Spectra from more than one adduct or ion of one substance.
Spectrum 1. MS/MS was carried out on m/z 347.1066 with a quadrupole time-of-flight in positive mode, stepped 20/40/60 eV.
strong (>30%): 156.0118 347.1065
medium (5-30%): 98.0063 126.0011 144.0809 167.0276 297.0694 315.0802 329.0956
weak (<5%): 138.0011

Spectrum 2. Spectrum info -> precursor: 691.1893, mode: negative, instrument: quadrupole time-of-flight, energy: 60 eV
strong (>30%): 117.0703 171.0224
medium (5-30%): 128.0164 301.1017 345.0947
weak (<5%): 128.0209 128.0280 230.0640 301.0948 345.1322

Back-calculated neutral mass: 346.0993 from 347.1066 as [M+H]+; 346.0983 from 691.1893 as [2M-H]-.
What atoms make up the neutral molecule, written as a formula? C17H18N2O4S. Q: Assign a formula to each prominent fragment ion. from the [2M-H]- precursor, 301.1017 C16H17N2O2S-, 171.0224 C6H7N2O2S-, 128.0164 C5H6NOS-, 117.0703 C9H9-. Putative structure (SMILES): COCc1nc(C(=O)N2CC(C(=O)O)C(c3ccccc3)C2)cs1.
